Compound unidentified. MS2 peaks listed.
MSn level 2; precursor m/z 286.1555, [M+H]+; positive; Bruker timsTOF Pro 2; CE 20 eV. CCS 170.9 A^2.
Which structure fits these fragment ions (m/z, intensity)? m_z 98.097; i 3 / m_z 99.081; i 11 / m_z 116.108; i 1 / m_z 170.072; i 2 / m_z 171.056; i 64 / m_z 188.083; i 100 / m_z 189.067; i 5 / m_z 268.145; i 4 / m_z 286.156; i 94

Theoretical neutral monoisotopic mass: 285.1477. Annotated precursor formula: C16H20N3O2+. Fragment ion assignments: 268.145 C16H18N3O+; 189.067 C10H9N2O2+; 188.083 C10H10N3O+; 171.056 C10H7N2O+; 99.081 C6H11O+; 98.097 C6H12N+. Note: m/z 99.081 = C6H11O+. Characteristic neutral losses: H2O (water) to 268.145. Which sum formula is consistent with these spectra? C16H19N3O2. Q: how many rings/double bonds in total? 9. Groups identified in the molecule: amide; benzene ring; imidazole. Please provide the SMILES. CC1(CNC(=O)c2c[nH]c(-c3ccccc3)n2)CCCO1.
